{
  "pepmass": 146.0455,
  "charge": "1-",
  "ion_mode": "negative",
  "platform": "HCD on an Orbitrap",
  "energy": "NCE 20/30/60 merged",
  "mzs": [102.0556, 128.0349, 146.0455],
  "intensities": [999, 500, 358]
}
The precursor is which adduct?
[M-H]-
Formulas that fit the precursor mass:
C5H9NO4 (-2.6 ppm)
MolecularFormula:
C5H9NO4
Name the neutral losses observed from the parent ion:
H2O (water) to 128.0349; CO2 (carbon dioxide) to 102.0556
NP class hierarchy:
Amino acids and Peptides; Small peptides
Proposed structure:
NC(CCC(=O)O)C(=O)O
Organisms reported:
Caenorhabditis elegans, Pisum sativum, Escherichia coli, among others
